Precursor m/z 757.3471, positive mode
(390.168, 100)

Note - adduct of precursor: [2M+Na]+. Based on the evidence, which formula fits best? C22H25NO4. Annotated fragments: 390.168 C22H25NNaO4+. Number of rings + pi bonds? 11. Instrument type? Bruker timsTOF Pro 2. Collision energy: 40 eV. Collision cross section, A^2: 268.3.
